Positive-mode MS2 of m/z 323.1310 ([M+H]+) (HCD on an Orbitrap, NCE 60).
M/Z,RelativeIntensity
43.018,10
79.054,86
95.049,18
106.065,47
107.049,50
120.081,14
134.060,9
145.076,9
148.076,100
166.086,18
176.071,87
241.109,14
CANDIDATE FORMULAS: C12H20ClF5N2 (+0.6 ppm), C15H16F2N4O2 (-1.3 ppm), C12H22F4O3S (+3.6 ppm); 28 CHNOPSFCl formulas within 5 ppm
FORMULA: C15H16F2N4O2
GROUPS: amide; benzene ring; pyrazole
SMILES: CC(=O)Nc1cc(C(=O)Nc2cnn(C)c2C(F)F)ccc1C
NAME: N-[5-(difluoromethyl)-1-methyl-1H-pyrazol-4-yl]-3-acetamido-4-methylbenzamide
